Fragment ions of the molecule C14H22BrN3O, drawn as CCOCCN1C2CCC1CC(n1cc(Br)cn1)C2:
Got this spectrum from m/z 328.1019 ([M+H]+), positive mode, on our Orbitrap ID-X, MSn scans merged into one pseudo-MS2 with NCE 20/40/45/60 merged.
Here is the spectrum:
#peak_mz  int  annotation
45.033  13  C2H5O+
65.038  2  C5H5+
67.054  12  C5H7+
68.049  3  C4H6N+
70.065  5  C4H8N+
73.065  4  C4H9O+
91.054  4  C7H7+
93.070  6  C7H9+
94.065  5  C6H8N+
95.085  4  C7H11+
97.088  4  C6H11N+
110.096  3  C7H12N+
136.112  6  C9H14N+
138.128  6  C9H16N+
140.107  2  C8H14NO+
182.154  100  C11H20NO+
282.060  6  C12H17BrN3+
328.102  86  C14H23BrN3O+
